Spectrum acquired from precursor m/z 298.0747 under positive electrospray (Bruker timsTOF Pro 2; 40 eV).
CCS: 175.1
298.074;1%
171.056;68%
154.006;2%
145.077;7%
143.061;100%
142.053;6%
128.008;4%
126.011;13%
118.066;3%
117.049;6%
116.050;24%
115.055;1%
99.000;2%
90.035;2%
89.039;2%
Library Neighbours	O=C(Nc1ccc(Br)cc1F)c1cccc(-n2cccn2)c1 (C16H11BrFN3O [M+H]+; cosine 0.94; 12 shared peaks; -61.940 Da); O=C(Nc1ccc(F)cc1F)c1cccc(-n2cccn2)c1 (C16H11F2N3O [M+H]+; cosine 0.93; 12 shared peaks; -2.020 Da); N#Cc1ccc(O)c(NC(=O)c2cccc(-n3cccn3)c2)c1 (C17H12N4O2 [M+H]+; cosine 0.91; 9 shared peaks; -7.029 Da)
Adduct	[M+H]+
Neutral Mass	297.0669
Formula	C16H12ClN3O
Fragments	171.056 C10H7N2O+; 145.077 C9H9N2+; 126.011 C6H5ClN+
Smiles	O=C(Nc1ccccc1Cl)c1cccc(-n2cccn2)c1
